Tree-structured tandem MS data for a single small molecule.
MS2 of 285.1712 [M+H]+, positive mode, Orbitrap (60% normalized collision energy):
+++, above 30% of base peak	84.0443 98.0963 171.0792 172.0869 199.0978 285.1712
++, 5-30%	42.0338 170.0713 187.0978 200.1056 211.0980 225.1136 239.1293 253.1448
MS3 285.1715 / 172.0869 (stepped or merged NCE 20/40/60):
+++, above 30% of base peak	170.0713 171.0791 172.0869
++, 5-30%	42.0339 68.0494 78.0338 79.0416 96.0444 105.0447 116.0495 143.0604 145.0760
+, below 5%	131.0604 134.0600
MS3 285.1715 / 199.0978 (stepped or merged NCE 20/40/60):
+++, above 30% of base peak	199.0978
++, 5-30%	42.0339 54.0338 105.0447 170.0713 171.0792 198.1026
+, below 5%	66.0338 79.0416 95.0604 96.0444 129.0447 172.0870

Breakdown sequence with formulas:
C16H21N4O+, minus C6H11NO gives C10H10N3+
C16H21N4O+, minus C5H10O gives C11H11N4+
formula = C16H20N4O
smiles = Cc1cc(N2CCC(CO)CC2)nc(-c2cccnc2)n1
